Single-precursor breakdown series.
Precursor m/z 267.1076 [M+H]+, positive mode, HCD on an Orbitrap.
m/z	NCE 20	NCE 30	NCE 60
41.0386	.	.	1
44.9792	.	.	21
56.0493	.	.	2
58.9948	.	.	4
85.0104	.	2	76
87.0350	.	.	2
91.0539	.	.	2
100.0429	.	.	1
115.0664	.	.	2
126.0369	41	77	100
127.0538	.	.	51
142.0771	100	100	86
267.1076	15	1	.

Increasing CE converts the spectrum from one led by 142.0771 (C6H9FN3+) to one led by 126.0369 (C6H8NS+).
1. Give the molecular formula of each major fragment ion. 142.0771 C6H9FN3+; 126.0369 C6H8NS+
2. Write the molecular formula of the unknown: C12H15FN4S
3. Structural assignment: CCc1ncnc(NCc2sc(C)nc2C)c1F
